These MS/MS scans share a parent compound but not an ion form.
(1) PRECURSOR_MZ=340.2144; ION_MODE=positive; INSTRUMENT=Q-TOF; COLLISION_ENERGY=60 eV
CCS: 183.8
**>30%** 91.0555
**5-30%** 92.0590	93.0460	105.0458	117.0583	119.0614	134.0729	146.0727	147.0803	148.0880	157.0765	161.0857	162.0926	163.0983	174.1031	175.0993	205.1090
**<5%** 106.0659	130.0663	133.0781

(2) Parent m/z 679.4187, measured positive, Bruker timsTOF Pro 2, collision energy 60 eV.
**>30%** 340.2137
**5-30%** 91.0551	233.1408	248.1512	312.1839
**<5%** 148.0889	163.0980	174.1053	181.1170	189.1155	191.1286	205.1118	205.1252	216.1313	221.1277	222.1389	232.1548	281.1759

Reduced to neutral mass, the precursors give 339.2071 from 340.2144 as [M+H]+, 339.2057 from 679.4187 as [2M+H]+.
Best-fit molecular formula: C19H25N5O. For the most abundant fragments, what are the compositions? from the [2M+H]+ precursor, 340.2137 C19H26N5O+; 312.1839 C17H22N5O+; 248.1512 C12H18N5O+; 233.1408 C12H17N4O+; 91.0551 C7H7+. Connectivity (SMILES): CNC(=O)c1nc(C)c(C)c(N2CCC(NCc3ccccc3)C2)n1. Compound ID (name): 4-[(3R)-3-(benzylamino)pyrrolidin-1-yl]-N,5,6-trimethylpyrimidine-2-carboxamide.
